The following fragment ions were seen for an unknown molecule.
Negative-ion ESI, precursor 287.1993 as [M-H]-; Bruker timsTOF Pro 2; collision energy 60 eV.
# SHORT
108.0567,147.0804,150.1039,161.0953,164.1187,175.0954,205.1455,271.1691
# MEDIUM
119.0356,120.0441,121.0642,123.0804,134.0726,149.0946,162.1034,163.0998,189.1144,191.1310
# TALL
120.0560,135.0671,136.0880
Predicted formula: C15H24N6
Predicted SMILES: CC(C)c1nc(C2CCCCN2Cc2ccnn2C)n[nH]1
